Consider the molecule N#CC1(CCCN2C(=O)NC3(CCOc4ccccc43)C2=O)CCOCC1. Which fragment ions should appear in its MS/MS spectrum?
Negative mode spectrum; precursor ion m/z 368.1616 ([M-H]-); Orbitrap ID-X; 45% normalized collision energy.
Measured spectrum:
(41.9981, 6), (93.0340, 100), (118.0294, 10), (146.0605, 6)
